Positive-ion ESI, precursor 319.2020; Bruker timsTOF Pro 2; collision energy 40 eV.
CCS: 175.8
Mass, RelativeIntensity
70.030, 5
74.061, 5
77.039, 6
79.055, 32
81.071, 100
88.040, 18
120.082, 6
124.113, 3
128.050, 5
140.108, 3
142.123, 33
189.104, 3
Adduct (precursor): [M+H]+. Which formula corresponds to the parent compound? C18H26N2O3. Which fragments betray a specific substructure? 77.039 = phenyl. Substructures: methoxy, urea, benzene ring. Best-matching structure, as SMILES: COC(CNC(=O)N1CCOCC2(CCC2)C1)c1ccccc1.
